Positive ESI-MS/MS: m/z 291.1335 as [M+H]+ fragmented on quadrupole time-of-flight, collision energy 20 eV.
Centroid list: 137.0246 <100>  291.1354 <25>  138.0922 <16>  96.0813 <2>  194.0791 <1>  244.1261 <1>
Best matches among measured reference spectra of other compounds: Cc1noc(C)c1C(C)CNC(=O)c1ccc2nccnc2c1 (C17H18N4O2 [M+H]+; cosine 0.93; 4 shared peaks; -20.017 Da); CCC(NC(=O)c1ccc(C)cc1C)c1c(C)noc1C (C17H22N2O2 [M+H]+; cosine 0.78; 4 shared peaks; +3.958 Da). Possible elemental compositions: C13H20F2N2OS (-0.7 ppm), C15H18N2O4 (-1.5 ppm), C14H21F2O2P (+5.2 ppm), C18H20ClF (+8.5 ppm), C9H20F2N2O6 (-9.4 ppm); 29 CHNOPSFCl formulas within 10 ppm. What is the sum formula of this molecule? C15H18N2O4. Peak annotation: 138.0922 C8H12NO+; 137.0246 C7H5O3+. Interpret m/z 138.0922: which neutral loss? C7H7NO3. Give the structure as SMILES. Cc1noc(C)c1C(C)CNC(=O)c1cc(O)cc(O)c1.
